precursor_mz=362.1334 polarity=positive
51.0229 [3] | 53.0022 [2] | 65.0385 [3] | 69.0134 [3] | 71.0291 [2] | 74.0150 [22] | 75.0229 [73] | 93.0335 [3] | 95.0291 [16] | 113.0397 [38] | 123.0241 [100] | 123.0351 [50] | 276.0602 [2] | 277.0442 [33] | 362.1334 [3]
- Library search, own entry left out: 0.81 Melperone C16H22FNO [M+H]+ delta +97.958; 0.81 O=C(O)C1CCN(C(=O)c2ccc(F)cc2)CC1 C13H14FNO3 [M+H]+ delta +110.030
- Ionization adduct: [M+H]+
- Which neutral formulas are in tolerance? C18H20FN3O2S (+0.3 ppm), C15H21F2N3O3S (-2.9 ppm), C9H21ClFN7O5 (-4.3 ppm); 43 CHNOPSFCl formulas within 5 ppm
- Chemical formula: C18H20FN3O2S
- Which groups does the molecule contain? amide; benzene ring; thiazole; aryl fluoride
- Top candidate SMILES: O=C(CCc1csc(NC(=O)c2ccc(F)cc2)n1)NC1CCCC1
- Which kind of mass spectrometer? Orbitrap ID-X, MSn scans merged into one pseudo-MS2
- CE: merged NCE 20/30/40/60
